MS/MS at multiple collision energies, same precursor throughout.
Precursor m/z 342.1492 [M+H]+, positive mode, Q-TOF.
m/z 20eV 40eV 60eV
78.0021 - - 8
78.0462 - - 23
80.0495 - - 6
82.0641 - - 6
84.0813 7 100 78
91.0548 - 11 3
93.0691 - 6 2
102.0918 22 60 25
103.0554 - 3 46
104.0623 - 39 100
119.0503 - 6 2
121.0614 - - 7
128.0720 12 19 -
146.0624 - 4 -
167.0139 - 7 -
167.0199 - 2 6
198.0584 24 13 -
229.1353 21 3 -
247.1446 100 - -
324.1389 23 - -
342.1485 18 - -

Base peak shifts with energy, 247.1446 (C14H19N2O2+) first, then 104.0623 (C8H8+) at the top of the ramp.
Question: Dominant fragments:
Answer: 324.1389 C15H22N3O3S+; 247.1446 C14H19N2O2+; 198.0584 C9H12NO2S+; 128.0720 C6H10NO2+; 104.0623 C8H8+; 103.0554 C8H7+; 102.0918 C5H12NO+; 91.0548 C7H7+
Question: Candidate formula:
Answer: C15H23N3O4S
Question: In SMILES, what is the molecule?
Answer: CNS(=O)(=O)Cc1ccc(CNC(=O)N2CCC(O)CC2)cc1
